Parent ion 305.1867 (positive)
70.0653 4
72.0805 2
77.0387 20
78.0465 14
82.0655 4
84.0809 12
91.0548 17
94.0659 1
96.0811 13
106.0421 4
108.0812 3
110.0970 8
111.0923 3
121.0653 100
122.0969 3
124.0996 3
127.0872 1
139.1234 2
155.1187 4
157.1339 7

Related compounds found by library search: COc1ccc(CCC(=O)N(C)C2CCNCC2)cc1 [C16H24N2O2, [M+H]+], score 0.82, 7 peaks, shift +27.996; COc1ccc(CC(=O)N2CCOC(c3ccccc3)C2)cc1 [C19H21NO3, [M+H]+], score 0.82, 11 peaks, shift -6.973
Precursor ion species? [M+H]+
Candidate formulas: C14H25FN2O4 (-1.4 ppm), C17H24N2O3 (+2.4 ppm), C15H29O4P (-3.0 ppm); 15 CHNOPSFCl formulas within 10 ppm
Determine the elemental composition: C17H24N2O3
Annotate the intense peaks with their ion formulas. 157.1339 C8H17N2O+, 121.0653 C8H9O+, 110.0970 C7H12N+, 96.0811 C6H10N+, 91.0548 C7H7+, 84.0809 C5H10N+, 78.0465 C6H6+, 77.0387 C6H5+
Q: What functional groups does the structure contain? amide, alcohol, methoxy, tertiary amine, benzene ring, piperazine, pyrrolidine
Structure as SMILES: COc1ccc(CC(=O)N2CC3CCCN3CC2CO)cc1
Instrument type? Bruker timsTOF Pro 2
Which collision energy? 60 eV
CCS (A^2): 170.9
